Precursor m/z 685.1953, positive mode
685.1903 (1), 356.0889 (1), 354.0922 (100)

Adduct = [2M+Na]+
Formula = C13H21N3O3S2
Instrument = Bruker timsTOF Pro 2
Collision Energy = 20/40/60 eV combined
Ccs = 254.3
